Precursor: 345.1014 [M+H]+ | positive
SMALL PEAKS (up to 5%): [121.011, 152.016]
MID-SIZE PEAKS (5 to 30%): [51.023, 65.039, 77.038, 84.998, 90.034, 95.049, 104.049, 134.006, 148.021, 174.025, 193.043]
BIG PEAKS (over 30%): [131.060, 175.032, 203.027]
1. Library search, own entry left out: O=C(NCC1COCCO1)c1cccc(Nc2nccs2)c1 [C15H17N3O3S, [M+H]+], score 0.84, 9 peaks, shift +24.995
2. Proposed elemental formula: C16H16N4O3S
3. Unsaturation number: 11
4. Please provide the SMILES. CCN(C(=O)c1cccc(Nc2nccs2)c1)C1CC(=O)NC1=O
5. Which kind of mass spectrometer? Orbitrap ID-X, MSn scans merged into one pseudo-MS2
6. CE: stepped or merged NCE 20/30/40/60
